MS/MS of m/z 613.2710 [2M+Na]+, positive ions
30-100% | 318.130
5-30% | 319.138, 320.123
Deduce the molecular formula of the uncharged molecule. C15H21NO5. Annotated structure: COc1coc(C(=O)NCC2CC(C)OC(C)C2)cc1=O. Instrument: Bruker timsTOF Pro 2. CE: 20 eV. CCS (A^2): 285.5.
